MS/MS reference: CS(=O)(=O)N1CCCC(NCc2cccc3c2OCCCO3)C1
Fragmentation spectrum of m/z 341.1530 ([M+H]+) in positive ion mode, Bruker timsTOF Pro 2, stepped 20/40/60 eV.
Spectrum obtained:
data:
  77.0388: 7  # C6H5+
  79.0545: 5  # C6H7+
  91.0549: 3  # C7H7+
  105.0344: 3  # C7H5O+
  107.0498: 5  # C7H7O+
  115.0551: 2  # C9H7+
  117.0708: 5  # C9H9+
  123.0447: 4  # C7H7O2+
  135.0449: 30  # C8H7O2+
  163.0762: 100  # C10H11O2+
  341.1537: 27  # C16H25N2O4S+
CCS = 175.4
